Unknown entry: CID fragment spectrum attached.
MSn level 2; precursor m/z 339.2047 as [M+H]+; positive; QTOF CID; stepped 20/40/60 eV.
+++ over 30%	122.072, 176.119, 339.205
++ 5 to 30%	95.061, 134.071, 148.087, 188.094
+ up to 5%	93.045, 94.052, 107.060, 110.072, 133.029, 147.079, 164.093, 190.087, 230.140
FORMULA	C17H22N8
SMILES	Cc1ccc(N2CCCC(N(C)c3ncnc4c3cnn4C)C2)nn1
